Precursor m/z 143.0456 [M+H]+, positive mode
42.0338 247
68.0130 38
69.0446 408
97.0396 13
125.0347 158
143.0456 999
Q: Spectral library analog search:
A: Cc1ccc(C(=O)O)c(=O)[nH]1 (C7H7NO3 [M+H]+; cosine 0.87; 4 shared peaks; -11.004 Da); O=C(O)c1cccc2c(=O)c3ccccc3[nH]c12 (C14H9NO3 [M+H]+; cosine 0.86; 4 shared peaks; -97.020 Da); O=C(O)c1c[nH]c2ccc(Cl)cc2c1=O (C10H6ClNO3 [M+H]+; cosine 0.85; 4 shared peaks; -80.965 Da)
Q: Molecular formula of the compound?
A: C5H6N2O3
Q: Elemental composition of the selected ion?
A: C5H7N2O3+
Q: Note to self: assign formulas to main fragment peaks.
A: 125.0347 C5H5N2O2+; 69.0446 C3H5N2+; 68.0130 C3H2NO+
Q: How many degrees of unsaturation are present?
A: 4
Q: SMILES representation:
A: Cn1cc(C(=O)O)[nH]c1=O
Q: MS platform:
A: Orbitrap ID-X, MSn scans merged into one pseudo-MS2
Q: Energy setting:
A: NCE 20/40/45/60 merged
